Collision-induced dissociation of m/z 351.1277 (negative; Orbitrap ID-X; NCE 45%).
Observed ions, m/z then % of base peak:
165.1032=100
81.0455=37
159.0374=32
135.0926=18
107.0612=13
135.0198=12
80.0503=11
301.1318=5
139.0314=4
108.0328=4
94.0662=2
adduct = [M-H]-
formula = C16H18F2N4O3
rdbe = 9
smiles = Cc1c(C(=O)Nc2ccc(OC(F)F)nc2)cnn1C1CCOCC1
